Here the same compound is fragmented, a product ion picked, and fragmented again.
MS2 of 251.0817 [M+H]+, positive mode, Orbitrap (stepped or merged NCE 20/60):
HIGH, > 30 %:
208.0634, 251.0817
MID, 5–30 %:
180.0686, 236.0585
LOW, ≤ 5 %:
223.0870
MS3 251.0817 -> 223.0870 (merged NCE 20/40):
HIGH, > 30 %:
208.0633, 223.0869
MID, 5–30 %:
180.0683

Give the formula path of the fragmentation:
C15H11N2O2+ -(CO)-> C14H11N2O+
1. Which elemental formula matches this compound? C15H10N2O2
2. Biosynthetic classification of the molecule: Alkaloids > Tryptophan alkaloids > Carboline alkaloids
3. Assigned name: 9-Methoxycanthin-6-one
4. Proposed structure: COc1ccc2c3ccnc4ccc(=O)n(c2c1)c43
5. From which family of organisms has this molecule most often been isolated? Simaroubaceae
